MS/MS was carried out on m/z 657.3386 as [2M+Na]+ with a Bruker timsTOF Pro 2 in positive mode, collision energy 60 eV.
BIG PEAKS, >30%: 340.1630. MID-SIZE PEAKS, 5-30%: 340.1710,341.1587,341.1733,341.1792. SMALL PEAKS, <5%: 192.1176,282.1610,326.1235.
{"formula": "C17H23N3O3", "name": "N-[(5-methoxy-1-methyl-1H-1,3-benzodiazol-2-yl)methyl]-2-methyloxane-3-carboxamide", "smiles": "COc1ccc2c(c1)nc(CNC(=O)C1CCCOC1C)n2C"}
